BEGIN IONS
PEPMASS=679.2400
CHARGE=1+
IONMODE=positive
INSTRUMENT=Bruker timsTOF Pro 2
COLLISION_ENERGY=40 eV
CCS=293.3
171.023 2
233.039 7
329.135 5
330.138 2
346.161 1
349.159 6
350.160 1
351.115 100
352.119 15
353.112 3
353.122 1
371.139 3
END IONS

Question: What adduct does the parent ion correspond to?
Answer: [2M+Na]+
Question: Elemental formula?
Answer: C15H21FN2O3S
